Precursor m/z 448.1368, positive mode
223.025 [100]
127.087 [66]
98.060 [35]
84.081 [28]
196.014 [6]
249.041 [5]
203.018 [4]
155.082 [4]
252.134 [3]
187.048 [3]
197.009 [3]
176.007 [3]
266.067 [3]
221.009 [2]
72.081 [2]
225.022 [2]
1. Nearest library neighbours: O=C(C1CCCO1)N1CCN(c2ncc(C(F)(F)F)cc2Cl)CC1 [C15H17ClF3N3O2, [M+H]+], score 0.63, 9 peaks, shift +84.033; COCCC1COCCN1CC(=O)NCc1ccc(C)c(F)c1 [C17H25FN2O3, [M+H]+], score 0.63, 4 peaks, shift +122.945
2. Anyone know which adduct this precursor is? [M+H]+
3. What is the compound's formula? C18H21ClF3N5O3
4. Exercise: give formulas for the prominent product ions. 203.018 C8H6ClF2N2+, 155.082 C7H11N2O2+, 127.087 C6H11N2O+, 98.060 C5H8NO+, 84.081 C5H10N+
5. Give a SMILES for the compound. CCC1(C)NC(=O)N(CC(=O)N2CCN(c3ncc(C(F)(F)F)cc3Cl)CC2)C1=O
6. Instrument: Bruker timsTOF Pro 2
7. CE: 60 eV
8. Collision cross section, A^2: 201.0
